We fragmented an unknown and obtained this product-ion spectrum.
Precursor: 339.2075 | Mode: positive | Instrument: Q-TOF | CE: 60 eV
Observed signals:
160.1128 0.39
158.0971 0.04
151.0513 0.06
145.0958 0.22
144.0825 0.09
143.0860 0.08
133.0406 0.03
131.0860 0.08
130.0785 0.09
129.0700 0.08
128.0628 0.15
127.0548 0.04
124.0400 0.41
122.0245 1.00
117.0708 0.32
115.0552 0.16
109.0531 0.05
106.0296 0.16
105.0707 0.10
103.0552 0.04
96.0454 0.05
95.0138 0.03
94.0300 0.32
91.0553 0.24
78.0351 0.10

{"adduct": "[M+H]+", "precursor_ion": "C21H27N2O2+", "diagnostic_ions": "91.0553 = benzyl/tropylium", "formula": "C21H26N2O2", "rdbe": "10", "groups": "amide; benzene ring; pyridine; pyrrolidine", "smiles": "CC(C)COc1ccc(C(=O)N2CCC(c3ccccc3)C2C)cn1"}
